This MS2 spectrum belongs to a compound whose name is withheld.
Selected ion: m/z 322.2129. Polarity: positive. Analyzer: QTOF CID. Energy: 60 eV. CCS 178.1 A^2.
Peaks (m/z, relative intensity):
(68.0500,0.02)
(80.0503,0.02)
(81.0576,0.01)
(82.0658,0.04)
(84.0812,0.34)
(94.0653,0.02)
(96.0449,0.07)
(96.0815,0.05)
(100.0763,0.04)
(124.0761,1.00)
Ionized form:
[M+H]+
Q: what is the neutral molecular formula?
C17H27N3O3
Assigned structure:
CCc1nc(C)c(CN2CCCCC2C(=O)N2CCOCC2)o1
